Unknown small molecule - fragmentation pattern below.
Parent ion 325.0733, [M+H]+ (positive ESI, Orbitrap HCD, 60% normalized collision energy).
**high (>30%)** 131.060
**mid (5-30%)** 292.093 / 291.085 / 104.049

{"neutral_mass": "324.0657", "precursor_ion": "C14H12F3N4S+", "fragments": "131.060 C8H7N2+", "formula": "C14H11F3N4S", "groups": "thioether; benzene ring; imidazole; pyrimidine; trifluoromethyl", "smiles": "Cc1cc(C(F)(F)F)nc(SCc2nc3ccccc3[nH]2)n1"}
